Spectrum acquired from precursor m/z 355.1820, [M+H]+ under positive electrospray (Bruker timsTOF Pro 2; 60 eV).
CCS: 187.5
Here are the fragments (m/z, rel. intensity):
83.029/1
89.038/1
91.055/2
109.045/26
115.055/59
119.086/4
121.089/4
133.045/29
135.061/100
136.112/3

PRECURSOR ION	C21H24FN2O2+
DIAGNOSTIC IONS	109.045 = fluorobenzyl
FORMULA	C21H23FN2O2
SMILES	Cc1cc(C)c(NC(=O)CNC(=O)C2(c3ccc(F)cc3)CC2)c(C)c1
NAME	2-{[1-(4-fluorophenyl)cyclopropyl]formamido}-N-(2,4,6-trimethylphenyl)acetamide
